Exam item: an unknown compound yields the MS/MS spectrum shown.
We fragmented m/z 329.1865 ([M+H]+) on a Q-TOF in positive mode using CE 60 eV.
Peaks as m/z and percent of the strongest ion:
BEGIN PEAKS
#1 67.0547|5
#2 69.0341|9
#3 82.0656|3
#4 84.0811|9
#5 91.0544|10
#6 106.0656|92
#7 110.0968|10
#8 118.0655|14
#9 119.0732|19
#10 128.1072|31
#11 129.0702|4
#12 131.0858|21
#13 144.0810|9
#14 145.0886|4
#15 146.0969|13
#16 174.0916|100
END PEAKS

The [M+H]+ assignment implies a neutral mass of 329.1865 - 1.0073 = 328.1792 Da.
37 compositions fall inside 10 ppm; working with C19H24N2O3 (+1.6 ppm; RDBE 9).
Breaking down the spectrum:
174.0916 C11H12NO+, loss of C8H13NO2
146.0969 C10H12N+, loss of C9H13NO3
131.0858 C10H11+, loss of C9H14N2O3
128.1072 C7H14NO+, loss of C12H11NO2
119.0732 C8H9N+, loss of C11H16NO3
118.0655 C8H8N+, loss of C11H17NO3
110.0968 C7H12N+, loss of C12H13NO3
106.0656 C7H8N+, loss of C12H17NO3
91.0544 C7H7+, loss of C12H18N2O3; benzyl/tropylium
Matched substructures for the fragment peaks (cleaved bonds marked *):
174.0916 *Cc1ccc(N2CCCC2=O)cc1
128.1072 *N1CCOC2CCCC21
91.0544 *Cc1ccc(*)cc1
The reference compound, O=C1CCCN1c1ccc(CC(=O)N2CCOC3CCCC32)cc1, has the formula C19H24N2O3.
